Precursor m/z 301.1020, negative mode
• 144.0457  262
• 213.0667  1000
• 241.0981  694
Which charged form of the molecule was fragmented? [M-H]-. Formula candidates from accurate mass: C16H18N2O2S (+1.2 ppm), C11H18F4N2OS (+5.6 ppm), C9H15FN8OS (+6.4 ppm); 49 CHNOPSFCl formulas within 10 ppm. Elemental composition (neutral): C16H18N2O2S. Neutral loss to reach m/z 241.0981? C2H4S. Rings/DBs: 9. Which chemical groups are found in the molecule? amide; thioether; benzene ring; pyridine. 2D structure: CCCC1SCCN1C(=O)c1cc2ccccc2c(=O)[nH]1. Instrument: Bruker timsTOF Pro 2. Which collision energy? 20 eV. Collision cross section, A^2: 172.3.
